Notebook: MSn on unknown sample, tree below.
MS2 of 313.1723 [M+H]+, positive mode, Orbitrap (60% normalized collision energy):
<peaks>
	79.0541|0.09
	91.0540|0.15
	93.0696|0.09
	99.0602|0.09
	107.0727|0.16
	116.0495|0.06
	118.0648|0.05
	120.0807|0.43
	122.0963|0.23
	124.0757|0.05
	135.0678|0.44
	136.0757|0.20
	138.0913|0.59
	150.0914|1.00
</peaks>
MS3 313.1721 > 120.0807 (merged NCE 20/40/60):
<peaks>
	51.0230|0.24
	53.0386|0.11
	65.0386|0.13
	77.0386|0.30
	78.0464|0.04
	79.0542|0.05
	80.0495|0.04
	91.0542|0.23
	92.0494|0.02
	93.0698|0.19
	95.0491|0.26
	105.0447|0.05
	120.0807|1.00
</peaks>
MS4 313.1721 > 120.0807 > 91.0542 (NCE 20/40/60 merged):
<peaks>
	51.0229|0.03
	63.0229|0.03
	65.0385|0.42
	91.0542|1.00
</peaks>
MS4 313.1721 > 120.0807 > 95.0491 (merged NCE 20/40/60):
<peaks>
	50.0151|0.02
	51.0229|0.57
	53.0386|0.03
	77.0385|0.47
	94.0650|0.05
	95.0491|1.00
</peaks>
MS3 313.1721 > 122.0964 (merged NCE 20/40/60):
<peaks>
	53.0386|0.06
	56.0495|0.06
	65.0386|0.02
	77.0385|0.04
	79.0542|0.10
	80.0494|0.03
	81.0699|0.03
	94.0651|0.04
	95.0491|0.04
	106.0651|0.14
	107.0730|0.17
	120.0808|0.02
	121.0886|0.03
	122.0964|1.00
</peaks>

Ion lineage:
C16H23F2N2O2+ -(C8H13F2NO2)-> C8H10N+ -(CH3N)-> C7H7+
C16H23F2N2O2+ -(C8H11F2NO2)-> C8H12N+
Question: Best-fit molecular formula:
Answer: C16H22F2N2O2
Question: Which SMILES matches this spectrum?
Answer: COc1nc(C)cc(C)c1CNC(=O)C1CCC(F)(F)CC1
